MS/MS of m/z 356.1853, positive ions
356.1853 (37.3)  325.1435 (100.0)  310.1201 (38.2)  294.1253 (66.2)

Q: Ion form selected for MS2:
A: [M+H]+
Q: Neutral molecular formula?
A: C21H25NO4
Q: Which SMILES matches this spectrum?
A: C12Cc3cc(OC)c(OC)cc3-c3c(OC)c(OC)cc(c31)CCN2C
Q: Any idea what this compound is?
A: Glaucine
Q: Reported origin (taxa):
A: Glaucium flavum, Berberis integerrima, Berberis nummularia, Liriodendron tulipifera and 43 more
Q: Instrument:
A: Orbitrap ID-X
Q: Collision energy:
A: NCE 20
